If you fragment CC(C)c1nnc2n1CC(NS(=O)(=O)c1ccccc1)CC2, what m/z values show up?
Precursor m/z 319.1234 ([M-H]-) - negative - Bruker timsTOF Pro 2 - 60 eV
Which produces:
77.0394 5 C6H5-
77.9647 3 NO2S-
78.9725 8 HNO2S-
79.9807 15 H2NO2S-
92.0500 100
93.0337 8
108.0562 39 C5H6N3-
109.0644 13
124.0888 19 C6H10N3-
134.0719 4 C7H8N3-
141.0009 15 C6H5O2S-
156.0118 46 C6H6NO2S-
Ion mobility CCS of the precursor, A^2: 177.7
